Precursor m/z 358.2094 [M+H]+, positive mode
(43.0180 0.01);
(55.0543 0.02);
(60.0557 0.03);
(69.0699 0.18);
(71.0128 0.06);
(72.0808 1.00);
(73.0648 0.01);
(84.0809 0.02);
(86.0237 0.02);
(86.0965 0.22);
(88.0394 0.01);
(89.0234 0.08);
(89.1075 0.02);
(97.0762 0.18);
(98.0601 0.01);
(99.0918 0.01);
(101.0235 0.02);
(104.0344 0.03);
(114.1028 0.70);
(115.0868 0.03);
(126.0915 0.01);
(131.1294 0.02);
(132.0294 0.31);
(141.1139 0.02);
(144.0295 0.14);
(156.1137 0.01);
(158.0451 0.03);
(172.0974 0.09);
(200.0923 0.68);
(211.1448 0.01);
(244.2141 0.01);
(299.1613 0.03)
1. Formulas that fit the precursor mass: C12H28FN5O6 (-0.7 ppm), C15H33ClFN3OS (+1.2 ppm), C15H27N5O5 (+2.5 ppm), C13H32FN5OS2 (-3.1 ppm), C18H32ClN3S (+4.4 ppm); 17 CHNOPSFCl formulas within 5 ppm
2. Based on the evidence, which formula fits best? C15H27N5O5
3. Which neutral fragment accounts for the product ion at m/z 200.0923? C6H14N4O
4. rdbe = 5
5. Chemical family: Organoheterocyclic compounds > Epoxides > Oxirane carboxylic acids and derivatives
6. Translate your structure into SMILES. CC(C)CC(NC(=O)C1OC1C(=O)O)C(=O)NCCCCN=C(N)N
7. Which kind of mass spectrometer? Orbitrap ID-X
8. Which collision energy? NCE 45%
